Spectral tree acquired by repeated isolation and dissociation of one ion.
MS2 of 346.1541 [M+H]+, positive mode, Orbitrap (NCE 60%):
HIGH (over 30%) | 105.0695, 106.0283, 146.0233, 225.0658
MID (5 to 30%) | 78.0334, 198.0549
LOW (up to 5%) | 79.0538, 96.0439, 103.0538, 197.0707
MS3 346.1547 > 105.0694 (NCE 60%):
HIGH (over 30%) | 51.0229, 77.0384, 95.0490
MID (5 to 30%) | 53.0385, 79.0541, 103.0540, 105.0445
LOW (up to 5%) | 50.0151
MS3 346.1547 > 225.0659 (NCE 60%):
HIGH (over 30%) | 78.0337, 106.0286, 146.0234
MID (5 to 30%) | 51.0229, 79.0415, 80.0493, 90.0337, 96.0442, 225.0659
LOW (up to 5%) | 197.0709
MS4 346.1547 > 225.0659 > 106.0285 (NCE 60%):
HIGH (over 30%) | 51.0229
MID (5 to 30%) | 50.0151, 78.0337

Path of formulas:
C21H20N3O2+ -(C13H11N3O2)-> C8H9+
C21H20N3O2+ -(C8H11N)-> C13H9N2O2+ -(C7H5NO)-> C6H4NO+
FORMULA	C21H19N3O2
SMILES	CC(NC(=O)c1ccccc1NC(=O)c1cccnc1)c1ccccc1
